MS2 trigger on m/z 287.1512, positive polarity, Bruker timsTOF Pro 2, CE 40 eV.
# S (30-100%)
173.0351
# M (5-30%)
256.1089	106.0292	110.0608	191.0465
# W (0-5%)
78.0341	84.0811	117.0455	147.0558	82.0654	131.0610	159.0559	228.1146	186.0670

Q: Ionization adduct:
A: [M+H]+
Q: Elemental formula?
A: C15H18N4O2
Q: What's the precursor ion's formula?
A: C15H19N4O2+
Q: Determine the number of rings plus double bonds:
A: 9
Q: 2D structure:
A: CNCC1CCCN1C(=O)c1cc(-c2ccncc2)on1
